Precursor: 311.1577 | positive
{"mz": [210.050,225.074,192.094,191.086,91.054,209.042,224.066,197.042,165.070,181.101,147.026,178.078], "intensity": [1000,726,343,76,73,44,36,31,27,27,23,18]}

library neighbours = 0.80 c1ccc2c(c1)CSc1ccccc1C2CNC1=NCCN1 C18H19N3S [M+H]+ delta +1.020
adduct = [M+H]+
formula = C19H22N2S
diagnostic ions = 91.054 = benzyl/tropylium
smiles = Cc1cccc2c1Sc1ccccc1CC2N1CCNCC1
instrument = Orbitrap ID-X
collision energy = NCE 60%
